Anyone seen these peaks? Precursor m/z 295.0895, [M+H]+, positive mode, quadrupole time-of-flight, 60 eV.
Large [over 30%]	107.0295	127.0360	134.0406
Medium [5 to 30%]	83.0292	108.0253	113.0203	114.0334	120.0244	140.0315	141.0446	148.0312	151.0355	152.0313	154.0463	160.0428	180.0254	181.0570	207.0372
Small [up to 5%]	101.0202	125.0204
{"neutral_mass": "294.0816", "formula": "C14H12F2N2O3", "fragments": "181.0570 C9H7F2N2+, 160.0428 C9H5FN2+, 141.0446 C9H5N2+", "smiles": "O=C(OC1CCOC1)c1c[nH]nc1-c1c(F)cccc1F"}
